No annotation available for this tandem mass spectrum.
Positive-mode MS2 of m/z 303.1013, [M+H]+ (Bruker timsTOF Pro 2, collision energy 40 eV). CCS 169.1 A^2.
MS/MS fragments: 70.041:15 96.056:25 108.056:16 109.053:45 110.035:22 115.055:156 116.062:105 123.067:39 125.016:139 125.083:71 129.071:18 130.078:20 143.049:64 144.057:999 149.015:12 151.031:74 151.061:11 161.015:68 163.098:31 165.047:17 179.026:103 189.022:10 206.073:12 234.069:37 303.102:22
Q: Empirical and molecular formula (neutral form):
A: C15H15ClN4O
Q: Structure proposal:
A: O=C(C1CC1c1ccccc1Cl)N1CCn2ncnc2C1
Q: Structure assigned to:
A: 7-[2-(2-chlorophenyl)cyclopropanecarbonyl]-5H,6H,7H,8H-[1,2,4]triazolo[1,5-a]pyrazine
